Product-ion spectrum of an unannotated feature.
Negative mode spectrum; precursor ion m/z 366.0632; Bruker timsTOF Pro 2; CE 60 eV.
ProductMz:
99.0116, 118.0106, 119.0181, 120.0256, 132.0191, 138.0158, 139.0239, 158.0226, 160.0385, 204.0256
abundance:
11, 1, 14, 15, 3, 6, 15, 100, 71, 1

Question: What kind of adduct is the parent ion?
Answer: [M-H]-
Question: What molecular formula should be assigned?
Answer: C14H16F3NO5S
Question: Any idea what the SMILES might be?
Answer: O=C(O)c1cc(NS(=O)(=O)CCC2CCCO2)cc(C(F)(F)F)c1
Question: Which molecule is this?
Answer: 3-[2-(oxolan-2-yl)ethanesulfonamido]-5-(trifluoromethyl)benzoic acid
